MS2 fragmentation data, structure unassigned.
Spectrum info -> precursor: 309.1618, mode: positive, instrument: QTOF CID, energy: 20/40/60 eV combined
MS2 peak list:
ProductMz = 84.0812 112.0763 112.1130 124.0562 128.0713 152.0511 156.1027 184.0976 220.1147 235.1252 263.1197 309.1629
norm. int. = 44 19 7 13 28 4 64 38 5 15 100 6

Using [M+H]+, the arithmetic 309.1618 - 1.0073 gives 308.1545 Da for M.
Of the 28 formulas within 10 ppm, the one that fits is C16H21FN2O3 (+2.9 ppm, RDBE 7).
Formulas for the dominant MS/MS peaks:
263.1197 C14H16FN2O2+, loss of ethanol (C2H6O)
235.1252 C13H16FN2O+, loss of C3H6O2 (methyl acetate or propionic acid)
184.0976 C9H14NO3+, loss of C7H8FN
156.1027 C8H14NO2+, loss of C8H8FNO
128.0713 C6H10NO2+, loss of C10H12FNO
112.0763 C6H10NO+, loss of C10H12FNO2
84.0812 C5H10N+, loss of C11H12FNO3; tetrahydropyridinium (piperidine type)
Putative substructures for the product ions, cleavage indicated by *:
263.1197 *C(=O)N1CCCC(C(=O)Nc2ccc(C)c(F)c2)C1
235.1252 *N1CCCC(C(=O)Nc2ccc(C)c(F)c2)C1
184.0976 *C(=O)C1CCCN(C(=O)OCC)C1
156.1027 *C1CCCN(C(=O)OCC)C1
In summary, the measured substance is CCOC(=O)N1CCCC(C(=O)Nc2ccc(C)c(F)c2)C1, of composition C16H21FN2O3.
